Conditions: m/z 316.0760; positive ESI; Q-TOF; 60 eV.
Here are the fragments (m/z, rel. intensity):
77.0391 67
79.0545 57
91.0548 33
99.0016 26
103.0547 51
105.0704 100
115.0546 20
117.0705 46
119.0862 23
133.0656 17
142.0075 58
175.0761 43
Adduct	[M+H]+
Formula	C15H13N3O3S
Smiles	Cc1cc(C)c2c(=O)cc(C(=O)Nc3nnc(C)s3)oc2c1
